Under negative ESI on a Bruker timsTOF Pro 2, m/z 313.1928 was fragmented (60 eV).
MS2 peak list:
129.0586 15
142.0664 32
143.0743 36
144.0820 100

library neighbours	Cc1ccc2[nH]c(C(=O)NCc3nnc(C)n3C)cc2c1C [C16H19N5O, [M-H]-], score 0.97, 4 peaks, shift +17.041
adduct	[M-H]-
formula	C19H26N2O2
fragments	144.0820 C10H10N-; 143.0743 C10H9N-; 142.0664 C10H8N-; 129.0586 C9H7N-
smiles	Cc1ccc2[nH]c(C(=O)NCCCC3CCCCO3)cc2c1C
